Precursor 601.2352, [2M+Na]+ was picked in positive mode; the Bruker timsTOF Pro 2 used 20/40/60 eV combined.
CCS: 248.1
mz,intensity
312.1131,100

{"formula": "C15H16FN3O2"}
